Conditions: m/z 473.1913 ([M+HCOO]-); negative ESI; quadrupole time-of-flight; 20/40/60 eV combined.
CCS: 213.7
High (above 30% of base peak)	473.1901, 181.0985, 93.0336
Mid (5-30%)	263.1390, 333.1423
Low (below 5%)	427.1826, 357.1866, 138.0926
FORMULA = C21H27F3N2O4
FRAGMENTS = 333.1423 C18H19F2N2O2-, 263.1390 C14H19N2O3-, 181.0985 C9H13N2O2-, 93.0336 C6H5O-
SMILES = O=C(CCOc1ccccc1)N1CCCC(C(=O)N2CCC(O)(C(F)(F)F)CC2)C1
